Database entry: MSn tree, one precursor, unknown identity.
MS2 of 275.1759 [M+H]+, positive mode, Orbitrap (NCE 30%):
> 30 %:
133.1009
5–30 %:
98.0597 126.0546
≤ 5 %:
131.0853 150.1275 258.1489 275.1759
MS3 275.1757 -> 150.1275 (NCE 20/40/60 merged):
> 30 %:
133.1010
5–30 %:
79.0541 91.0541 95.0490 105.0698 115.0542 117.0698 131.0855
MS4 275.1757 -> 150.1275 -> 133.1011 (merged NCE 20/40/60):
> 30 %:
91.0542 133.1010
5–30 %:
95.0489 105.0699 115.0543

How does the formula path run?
C16H23N2O2+ -(C6H7NO2)-> C10H16N+ -(H3N)-> C10H13+
{"formula": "C16H22N2O2", "smiles": "Cc1cccc(C)c1CCNC(=O)C1CCNC(=O)C1"}
